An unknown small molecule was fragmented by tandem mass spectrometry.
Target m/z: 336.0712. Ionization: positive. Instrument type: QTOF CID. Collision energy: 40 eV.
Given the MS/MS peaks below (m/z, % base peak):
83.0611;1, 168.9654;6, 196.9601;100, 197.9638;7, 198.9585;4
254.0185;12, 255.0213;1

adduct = [M+H]+
neutral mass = 335.0633
precursor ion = C15H19BrN3O+
fragments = 254.0185 C11H13BrNO+; 196.9601 C8H6BrO+; 168.9654 C7H6Br+
formula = C15H18BrN3O
rdbe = 8
groups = amide, benzene ring, imidazole, aryl bromide
smiles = Cc1cc(C(=O)NCCCn2ccnc2C)ccc1Br
